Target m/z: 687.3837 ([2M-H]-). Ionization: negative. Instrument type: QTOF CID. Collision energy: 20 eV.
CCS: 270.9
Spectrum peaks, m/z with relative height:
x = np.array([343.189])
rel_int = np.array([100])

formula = C17H24N6O2
fragments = 343.189 C17H23N6O2-
